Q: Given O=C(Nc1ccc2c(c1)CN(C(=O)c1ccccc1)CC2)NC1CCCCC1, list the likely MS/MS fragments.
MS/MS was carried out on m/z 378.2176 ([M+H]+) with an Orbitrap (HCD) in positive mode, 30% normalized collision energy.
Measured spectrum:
strong (above 30% of base peak): 100.112 [C6H14N+] 105.033 [C7H5O+] 279.113 [C17H15N2O2+] 296.139 [C17H18N3O2+]
medium (5-30%): 83.085 [C6H11+] 253.133 [C16H17N2O+] 378.217 [C23H28N3O2+]
